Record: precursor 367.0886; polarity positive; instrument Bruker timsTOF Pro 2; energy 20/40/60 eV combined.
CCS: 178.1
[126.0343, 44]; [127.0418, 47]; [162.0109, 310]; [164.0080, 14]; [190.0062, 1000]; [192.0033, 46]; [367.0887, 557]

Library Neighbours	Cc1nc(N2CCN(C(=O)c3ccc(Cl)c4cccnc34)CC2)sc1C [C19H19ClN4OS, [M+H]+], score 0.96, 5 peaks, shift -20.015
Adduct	[M+H]+
Formula	C17H19ClN2O3S
Smiles	CC1(C)CCN(C(=O)c2ccc(Cl)c3cccnc23)CCS1(=O)=O
